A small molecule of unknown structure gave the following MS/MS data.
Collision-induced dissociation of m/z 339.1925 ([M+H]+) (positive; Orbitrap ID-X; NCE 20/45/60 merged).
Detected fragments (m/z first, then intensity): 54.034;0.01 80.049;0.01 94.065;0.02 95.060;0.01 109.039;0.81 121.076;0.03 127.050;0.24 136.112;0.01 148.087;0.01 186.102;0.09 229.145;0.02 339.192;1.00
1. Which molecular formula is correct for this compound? C18H22N6O
2. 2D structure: Cn1ccc(C(=O)N2CC3CN(c4ccc(C5CC5)nn4)CC3C2)n1
